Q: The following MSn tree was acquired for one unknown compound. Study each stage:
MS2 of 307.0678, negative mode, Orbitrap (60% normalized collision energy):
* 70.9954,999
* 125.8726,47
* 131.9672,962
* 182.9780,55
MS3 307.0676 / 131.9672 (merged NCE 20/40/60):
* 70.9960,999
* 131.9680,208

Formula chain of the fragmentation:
C15H16ClN2OS-, minus C11H13NO gives C4H3ClNS-
Ionization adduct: [M-H]-. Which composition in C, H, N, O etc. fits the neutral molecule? C15H17ClN2OS. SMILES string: Cc1nc(Cl)sc1C(=O)Nc1ccc(C(C)(C)C)cc1.
